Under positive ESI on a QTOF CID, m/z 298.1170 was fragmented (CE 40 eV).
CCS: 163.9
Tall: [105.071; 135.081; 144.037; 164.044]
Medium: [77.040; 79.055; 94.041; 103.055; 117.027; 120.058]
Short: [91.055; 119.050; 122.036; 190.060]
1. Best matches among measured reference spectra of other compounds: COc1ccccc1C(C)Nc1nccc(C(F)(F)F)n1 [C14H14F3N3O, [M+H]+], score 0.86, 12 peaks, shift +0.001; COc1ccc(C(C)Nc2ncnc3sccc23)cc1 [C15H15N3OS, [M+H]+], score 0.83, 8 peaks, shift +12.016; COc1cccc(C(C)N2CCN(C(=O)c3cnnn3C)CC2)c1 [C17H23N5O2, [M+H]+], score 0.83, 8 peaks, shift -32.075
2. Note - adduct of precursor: [M+H]+
3. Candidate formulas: C14H14F3N3O (+2.8 ppm), C11H21ClFN3OS (+6.5 ppm), C9H17F2N5O2S (+8.8 ppm); 33 CHNOPSFCl formulas within 10 ppm
4. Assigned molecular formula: C14H14F3N3O
5. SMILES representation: FC(F)(F)c1ccnc(NC(C)c2cccc(OC)c2)n1
